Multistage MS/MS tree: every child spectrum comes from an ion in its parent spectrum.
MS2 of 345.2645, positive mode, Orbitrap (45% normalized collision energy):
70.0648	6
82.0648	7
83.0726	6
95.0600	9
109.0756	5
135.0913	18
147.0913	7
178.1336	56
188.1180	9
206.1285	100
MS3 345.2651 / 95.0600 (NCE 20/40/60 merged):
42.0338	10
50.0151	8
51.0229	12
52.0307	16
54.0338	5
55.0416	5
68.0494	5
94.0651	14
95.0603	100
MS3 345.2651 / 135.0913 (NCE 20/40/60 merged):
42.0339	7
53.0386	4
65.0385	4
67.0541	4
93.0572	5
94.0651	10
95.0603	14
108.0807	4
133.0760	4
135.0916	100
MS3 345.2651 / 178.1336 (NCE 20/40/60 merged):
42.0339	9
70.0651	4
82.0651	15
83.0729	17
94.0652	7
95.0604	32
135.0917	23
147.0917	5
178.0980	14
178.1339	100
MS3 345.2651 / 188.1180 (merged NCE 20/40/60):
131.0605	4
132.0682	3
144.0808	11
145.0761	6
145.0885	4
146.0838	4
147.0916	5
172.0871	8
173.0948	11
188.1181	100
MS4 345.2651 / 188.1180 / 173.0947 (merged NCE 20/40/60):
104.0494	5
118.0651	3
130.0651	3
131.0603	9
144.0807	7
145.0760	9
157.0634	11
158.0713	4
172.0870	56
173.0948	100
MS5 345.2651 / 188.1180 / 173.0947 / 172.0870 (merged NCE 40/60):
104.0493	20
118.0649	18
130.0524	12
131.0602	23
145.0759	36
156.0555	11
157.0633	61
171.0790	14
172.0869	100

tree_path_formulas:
C20H33N4O+, minus C15H26N2O gives C5H7N2+
C20H33N4O+, minus C12H22N2O gives C8H11N2+
C20H33N4O+, minus C10H17NO gives C10H16N3+
C20H33N4O+, minus C9H19NO gives C11H14N3+, minus CH3 gives C10H11N3+, minus H gives C10H10N3+
Which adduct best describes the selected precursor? [M+H]+. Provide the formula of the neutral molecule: C20H32N4O. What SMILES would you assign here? CN1CCC(C(=O)NCC2CCC3(CC2)CC3)C(c2ccnn2C)C1.
